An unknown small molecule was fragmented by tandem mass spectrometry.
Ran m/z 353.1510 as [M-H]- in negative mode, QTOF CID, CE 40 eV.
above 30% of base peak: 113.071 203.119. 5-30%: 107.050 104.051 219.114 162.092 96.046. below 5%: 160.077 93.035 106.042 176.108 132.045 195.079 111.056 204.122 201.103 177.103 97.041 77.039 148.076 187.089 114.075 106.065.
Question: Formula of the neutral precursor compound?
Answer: C20H22N2O4
Question: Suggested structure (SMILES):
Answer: CC(C(=O)NCc1ccc(C(=O)O)cc1)N1CCOc2ccccc2C1
